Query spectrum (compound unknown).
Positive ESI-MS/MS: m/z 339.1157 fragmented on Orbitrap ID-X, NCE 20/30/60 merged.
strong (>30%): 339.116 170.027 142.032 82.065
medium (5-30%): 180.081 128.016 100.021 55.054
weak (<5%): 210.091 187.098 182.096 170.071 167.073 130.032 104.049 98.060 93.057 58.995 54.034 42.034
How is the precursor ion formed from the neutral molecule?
[M+H]+
Formula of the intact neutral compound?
C19H18N2O2S
Give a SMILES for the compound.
Cc1nc(SCC(=O)N(c2ccccc2)c2ccccc2)oc1C
